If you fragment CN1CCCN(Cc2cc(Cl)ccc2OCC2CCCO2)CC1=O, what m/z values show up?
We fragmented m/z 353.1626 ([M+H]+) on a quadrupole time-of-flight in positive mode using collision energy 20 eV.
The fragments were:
Big peaks [30-100%]: 353.163 [C18H26ClN2O3+] 181.042 [C10H10ClO+]
Mid-size peaks [5-30%]: 225.069 [C12H14ClO2+] 268.111 [C14H19ClNO2+] 325.169 [C17H26ClN2O2+] 197.074 [C11H14ClO+] 83.050 [C5H7O+] 254.095 [C13H17ClNO2+] 155.027 [C8H8ClO+] 207.058 [C12H12ClO+]
Small peaks [0-5%]: 146.073 143.026 [C7H8ClO+] 179.027 [C10H8ClO+] 183.058 [C10H12ClO+]
Collision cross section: 178.5
